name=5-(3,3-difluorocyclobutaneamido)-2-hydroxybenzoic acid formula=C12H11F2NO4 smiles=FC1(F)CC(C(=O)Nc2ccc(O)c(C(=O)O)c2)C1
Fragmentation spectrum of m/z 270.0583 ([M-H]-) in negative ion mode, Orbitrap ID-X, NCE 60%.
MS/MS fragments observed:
|ProductMz|Relative [%]|
|---|---|
|41.9981|17.3|
|78.0344|5.9|
|79.0184|3.5|
|107.0372|100.0|
|108.0450|5.3|
|115.0549|2.3|
|117.0341|4.1|
|118.0293|5.3|
|119.0497|3.9|
|134.0242|4.4|
|143.0497|22.0|
|144.0447|2.6|
|147.0320|4.3|
|157.0526|9.7|
|158.0605|11.7|
|162.0555|9.5|
|163.0558|5.6|
|184.0397|2.2|
|185.0476|4.6|
|186.0554|10.5|
